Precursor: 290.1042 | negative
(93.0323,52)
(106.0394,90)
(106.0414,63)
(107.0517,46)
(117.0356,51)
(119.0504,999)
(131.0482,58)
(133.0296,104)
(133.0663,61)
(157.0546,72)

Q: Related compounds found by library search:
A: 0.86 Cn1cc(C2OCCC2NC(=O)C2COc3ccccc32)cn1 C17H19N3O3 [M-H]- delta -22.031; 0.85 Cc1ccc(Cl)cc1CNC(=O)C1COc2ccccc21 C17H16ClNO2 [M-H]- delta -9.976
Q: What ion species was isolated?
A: [M-H]-
Q: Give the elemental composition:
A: C15H17NO5
Q: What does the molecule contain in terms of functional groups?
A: carboxylic acid; amide; benzene ring; morpholine
Q: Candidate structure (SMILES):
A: O=C(O)CC1CN(C(=O)C2COc3ccccc32)CCO1
Q: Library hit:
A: 2-[4-(2,3-dihydro-1-benzofuran-3-carbonyl)morpholin-2-yl]acetic acid
Q: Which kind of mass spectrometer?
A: Bruker timsTOF Pro 2
Q: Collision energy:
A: 60 eV
Q: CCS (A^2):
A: 170.2
